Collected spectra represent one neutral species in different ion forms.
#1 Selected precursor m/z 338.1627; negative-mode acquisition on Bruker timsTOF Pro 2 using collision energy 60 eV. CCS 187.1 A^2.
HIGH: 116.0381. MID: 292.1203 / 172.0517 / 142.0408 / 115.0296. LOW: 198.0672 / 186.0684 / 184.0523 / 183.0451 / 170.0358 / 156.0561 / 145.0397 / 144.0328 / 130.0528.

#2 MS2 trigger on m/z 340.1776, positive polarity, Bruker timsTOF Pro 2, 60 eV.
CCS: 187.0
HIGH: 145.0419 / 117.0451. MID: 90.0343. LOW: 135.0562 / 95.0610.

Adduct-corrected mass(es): 339.1700 from 338.1627 as [M-H]-, 339.1703 from 340.1776 as [M+H]+.
formula	C18H21N5O2
fragments	from the [M+H]+ precursor, 117.0451 C7H5N2+, 90.0343 C6H4N+
smiles	COCC1CN(C(=O)c2ccc3[nH]cnc3c2)CC1c1cnn(C)c1
